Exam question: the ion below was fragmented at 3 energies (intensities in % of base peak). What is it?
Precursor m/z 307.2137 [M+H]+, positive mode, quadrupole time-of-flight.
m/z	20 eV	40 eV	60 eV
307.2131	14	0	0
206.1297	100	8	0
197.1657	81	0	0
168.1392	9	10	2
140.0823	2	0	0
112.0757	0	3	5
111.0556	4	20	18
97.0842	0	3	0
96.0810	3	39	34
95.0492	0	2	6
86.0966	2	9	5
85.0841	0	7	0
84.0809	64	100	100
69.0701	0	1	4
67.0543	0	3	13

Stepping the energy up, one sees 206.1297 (C11H16N3O+) lose its lead to 84.0809 (C5H10N+).
FRAGMENTS: 206.1297 C11H16N3O+; 197.1657 C11H21N2O+; 168.1392 C10H18NO+; 111.0556 C5H7N2O+; 96.0810 C6H10N+; 84.0809 C5H10N+; 67.0543 C5H7+
FORMULA: C16H26N4O2
SMILES: C1CC1c1nnc(CNC2(C(=O)NCC(C)C)CCCC2)o1
